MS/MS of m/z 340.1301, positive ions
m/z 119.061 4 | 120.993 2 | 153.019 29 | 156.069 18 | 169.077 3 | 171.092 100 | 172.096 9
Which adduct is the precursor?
[M+H]+
Which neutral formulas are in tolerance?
C19H13N7 (-1.2 ppm), C18H17N3O4 (+2.7 ppm), C10H21F4N3O3S (-3.4 ppm), C14H19FN5O2P (-9.5 ppm), C11H22N3O7P (+9.7 ppm); 61 CHNOPSFCl formulas within 10 ppm
What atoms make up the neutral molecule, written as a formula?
C18H17N3O4
Fragment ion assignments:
171.092 C11H11N2+; 169.077 C11H9N2+; 156.069 C10H8N2+; 153.019 C7H5O4+; 119.061 C7H7N2+
Equivalents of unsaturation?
12
Predicted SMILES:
COC(=O)c1coc(C(=O)N2CCCC2c2nc3ccccc3[nH]2)c1
Which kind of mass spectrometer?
Bruker timsTOF Pro 2
Energy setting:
40 eV
